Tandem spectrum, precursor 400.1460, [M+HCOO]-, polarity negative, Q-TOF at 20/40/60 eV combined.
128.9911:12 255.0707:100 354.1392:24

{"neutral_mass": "355.1463", "formula": "C17H23ClFN3O2", "rdbe": "7", "smiles": "CC(C)(C)NC(=O)N1CCC(NC(=O)c2ccc(F)c(Cl)c2)CC1"}
